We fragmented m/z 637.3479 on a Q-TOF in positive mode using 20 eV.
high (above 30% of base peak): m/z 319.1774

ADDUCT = [2M+H]+
FORMULA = C16H22N4O3
